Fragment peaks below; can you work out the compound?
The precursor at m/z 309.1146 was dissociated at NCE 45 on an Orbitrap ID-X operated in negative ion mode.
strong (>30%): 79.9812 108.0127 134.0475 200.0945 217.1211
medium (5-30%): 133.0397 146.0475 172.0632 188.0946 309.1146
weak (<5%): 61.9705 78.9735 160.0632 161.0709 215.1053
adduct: [M-H]-
neutral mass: 310.1212
precursor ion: C12H17N6O2S-
fragments: 217.1211 C10H13N6-; 200.0945 C10H10N5-; 134.0475 C5H4N5-; 108.0127 C2H6NO2S-; 79.9812 H2NO2S-
formula: C12H18N6O2S
rdbe: 7
smiles: CCS(=O)(=O)NC1CCN(c2ncnc3nc[nH]c23)CC1
